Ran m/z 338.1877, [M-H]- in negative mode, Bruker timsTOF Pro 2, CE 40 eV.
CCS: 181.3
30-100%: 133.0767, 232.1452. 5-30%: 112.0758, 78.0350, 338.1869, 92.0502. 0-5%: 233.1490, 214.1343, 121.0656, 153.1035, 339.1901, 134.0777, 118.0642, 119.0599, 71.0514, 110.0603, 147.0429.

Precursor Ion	C20H24N3O2-
Formula	C20H25N3O2
Rdbe	10
Groups	amide; phenol; tertiary amine; benzene ring; pyridine; piperidine
Smiles	O=C(CCc1ccc(O)cc1)NC1CCN(Cc2ccncc2)CC1
